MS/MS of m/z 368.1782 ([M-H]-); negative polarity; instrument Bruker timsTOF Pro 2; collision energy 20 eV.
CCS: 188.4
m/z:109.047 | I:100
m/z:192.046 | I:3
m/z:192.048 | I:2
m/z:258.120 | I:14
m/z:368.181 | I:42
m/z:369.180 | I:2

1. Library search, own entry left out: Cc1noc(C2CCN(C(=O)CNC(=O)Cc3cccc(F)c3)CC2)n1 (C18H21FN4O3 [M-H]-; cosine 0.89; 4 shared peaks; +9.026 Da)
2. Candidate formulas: C21H24FN3O2 (+0.6 ppm), C15H26F3N3O4 (-5.6 ppm), C13H29ClFN7S (-6.2 ppm), C11H28ClN9OS (+7.8 ppm), C18H28FN3O2S (-8.5 ppm); 51 CHNOPSFCl formulas within 10 ppm
3. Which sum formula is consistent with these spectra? C21H24FN3O2
4. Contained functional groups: amide; tertiary amine; benzene ring; piperazine; aryl fluoride
5. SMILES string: c1ccc(F)cc1CC(=O)NCC(=O)N1CCN(C)CC1c1ccccc1
